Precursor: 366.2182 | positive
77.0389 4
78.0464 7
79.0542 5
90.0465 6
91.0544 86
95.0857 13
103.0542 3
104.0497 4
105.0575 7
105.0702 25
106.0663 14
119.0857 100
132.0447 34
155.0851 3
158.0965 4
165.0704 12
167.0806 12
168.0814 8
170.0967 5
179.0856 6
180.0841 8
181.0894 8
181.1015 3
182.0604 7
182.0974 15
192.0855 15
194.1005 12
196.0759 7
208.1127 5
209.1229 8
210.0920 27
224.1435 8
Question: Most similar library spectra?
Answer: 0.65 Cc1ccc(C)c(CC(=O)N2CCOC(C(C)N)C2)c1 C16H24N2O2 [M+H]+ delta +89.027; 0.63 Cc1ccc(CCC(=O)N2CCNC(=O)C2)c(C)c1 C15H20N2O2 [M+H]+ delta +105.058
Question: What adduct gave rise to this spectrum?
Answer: [M+H]+
Question: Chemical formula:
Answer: C22H27N3O2
Question: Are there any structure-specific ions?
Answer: 91.0544 = benzyl/tropylium
Question: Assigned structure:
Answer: CC(C)(C(=O)Nc1cccc(CN2CCCC2C(N)=O)c1)c1ccccc1
Question: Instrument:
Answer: Bruker timsTOF Pro 2
Question: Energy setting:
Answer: 60 eV
Question: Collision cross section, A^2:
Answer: 191.6
